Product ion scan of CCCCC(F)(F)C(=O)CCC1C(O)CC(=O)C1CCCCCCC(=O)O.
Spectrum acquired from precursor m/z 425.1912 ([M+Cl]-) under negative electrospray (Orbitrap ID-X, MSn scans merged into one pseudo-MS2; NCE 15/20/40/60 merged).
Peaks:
strong (>30%): 209.1173 [C12H17O3-] 331.1899 [C20H27O4-] 371.2021 [C20H29F2O4-] 389.2128 [C20H31F2O5-]
medium (5-30%): 109.0654 [C7H9O-] 113.0968 [C7H13O-] 161.0965 [C11H13O-] 221.1174 [C13H17O3-] 287.2004 351.1959
weak (<5%): 83.0498 [C5H7O-] 129.0716 [C7H10FO-] 149.0778 [C7H11F2O-] 163.1120 [C11H15O-] 173.0965 [C12H13O-] 177.1276 [C12H17O-] 189.1277 [C13H17O-] 202.0990 [C13H14O2-] 223.1330 [C13H19O3-] 313.1795
